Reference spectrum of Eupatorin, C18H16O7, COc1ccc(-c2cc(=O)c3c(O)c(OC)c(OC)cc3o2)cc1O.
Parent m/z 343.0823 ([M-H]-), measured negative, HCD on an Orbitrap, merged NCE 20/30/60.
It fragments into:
343.081/0.58 C18H15O7-
328.057/1.00 C17H12O7-
313.034/0.30 C16H9O7-
298.011/0.22
285.039/0.07 C15H9O6-
270.016/0.36
269.008/0.04
257.008/0.03
242.021/0.05
214.026/0.06
198.031/0.04
136.988/0.04
